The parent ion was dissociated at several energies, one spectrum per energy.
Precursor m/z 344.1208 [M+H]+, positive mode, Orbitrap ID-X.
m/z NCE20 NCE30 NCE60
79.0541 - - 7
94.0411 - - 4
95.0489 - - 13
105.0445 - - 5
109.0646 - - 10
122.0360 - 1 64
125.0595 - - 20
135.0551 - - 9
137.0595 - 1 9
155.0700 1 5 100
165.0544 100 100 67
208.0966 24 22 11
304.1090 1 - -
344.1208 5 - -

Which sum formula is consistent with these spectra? C15H16F3N3O3. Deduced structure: COc1cc(OC)cc(C(=O)NCCn2ccc(C(F)(F)F)n2)c1.
